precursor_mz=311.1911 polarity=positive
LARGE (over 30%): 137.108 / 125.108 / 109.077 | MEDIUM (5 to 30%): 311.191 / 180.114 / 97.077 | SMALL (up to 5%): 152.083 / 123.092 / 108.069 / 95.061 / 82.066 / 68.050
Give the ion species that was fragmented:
[M+H]+
Anyone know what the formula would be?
C15H26N4OS
Annotate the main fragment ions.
180.114 C9H14N3O+; 137.108 C8H13N2+; 125.108 C7H13N2+; 109.077 C6H9N2+; 97.077 C5H9N2+; 68.050 C4H6N+
Best-matching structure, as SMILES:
CSC1CCC(NC(=O)NCc2c(C)nn(CC)c2C)C1
Instrument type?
Bruker timsTOF Pro 2
Which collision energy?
stepped 20/40/60 eV
Collision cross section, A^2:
183.6
